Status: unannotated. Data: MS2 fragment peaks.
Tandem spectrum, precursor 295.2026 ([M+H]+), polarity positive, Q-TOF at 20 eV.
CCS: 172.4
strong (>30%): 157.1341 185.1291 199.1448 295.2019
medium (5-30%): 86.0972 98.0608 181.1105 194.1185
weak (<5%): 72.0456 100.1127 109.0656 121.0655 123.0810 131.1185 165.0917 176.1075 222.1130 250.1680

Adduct [M+H]+ -> M = 295.2026 - 1.0073 = 294.1953 Da
10 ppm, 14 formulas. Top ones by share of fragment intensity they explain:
C9H26N8OS +1.0 ppm, 43%
C16H26N2O3 +3.3 ppm, 99%
C11H27ClN6O +6.2 ppm, 43%
C10H27N6O2P +6.8 ppm, 96%
C9H23FN8O2 +8.6 ppm, 80%
Scoring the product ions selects C16H26N2O3 (mass error +3.3 ppm, RDBE 5).
Fragments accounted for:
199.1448 C10H19N2O2+, loss of C6H8O
194.1185 C11H16NO2+, loss of C5H11NO
185.1291 C9H17N2O2+, loss of C7H10O
181.1105 C10H15NO2+, loss of C6H12NO
157.1341 C8H17N2O+, loss of C8H10O2
These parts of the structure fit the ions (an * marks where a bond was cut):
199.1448 *C1COCCN1CC(=O)NCC(C)C
194.1185 *CN1CCOCC1c1ccc(CC)o1
181.1105 *N1CCOCC1c1ccc(CC)o1
157.1341 *CCN(*)CC(=O)NCC(C)C
It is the C16H26N2O3 compound drawn as C(C)c1ccc(C2COCCN2CC(=O)NCC(C)C)o1.
